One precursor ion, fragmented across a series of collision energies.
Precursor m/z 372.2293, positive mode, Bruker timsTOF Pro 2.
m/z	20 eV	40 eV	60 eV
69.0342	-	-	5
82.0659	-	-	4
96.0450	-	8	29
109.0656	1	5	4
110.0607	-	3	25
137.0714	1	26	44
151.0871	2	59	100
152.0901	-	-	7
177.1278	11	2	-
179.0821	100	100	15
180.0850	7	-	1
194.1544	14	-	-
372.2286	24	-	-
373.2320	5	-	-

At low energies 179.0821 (C9H11N2O2+) dominates the spectrum; 151.0871 (C8H11N2O+) does so at high energies.
What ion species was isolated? [M+H]+. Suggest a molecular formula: C21H29N3O3. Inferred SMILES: C(Cc1c(C)nc(C)[nH]c1=O)C(=O)N1CCCCCC1c1ccc(CC)o1.
